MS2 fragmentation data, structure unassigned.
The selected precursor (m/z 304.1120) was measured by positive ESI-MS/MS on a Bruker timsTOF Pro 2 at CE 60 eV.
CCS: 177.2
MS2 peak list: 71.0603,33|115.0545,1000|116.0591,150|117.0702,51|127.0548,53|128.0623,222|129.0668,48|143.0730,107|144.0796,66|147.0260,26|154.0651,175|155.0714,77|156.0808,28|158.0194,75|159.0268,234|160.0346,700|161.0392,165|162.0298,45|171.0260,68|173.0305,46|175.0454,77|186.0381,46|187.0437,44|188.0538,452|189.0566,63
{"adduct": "[M+H]+", "neutral_mass": "303.1041", "formula": "C15H17N3O2S", "rdbe": "9", "groups": "amide, imide, aniline nitrogen, urea, benzene ring, thiophene", "smiles": "CCNC(=O)NC(=O)CNc1cccc(-c2ccsc2)c1"}
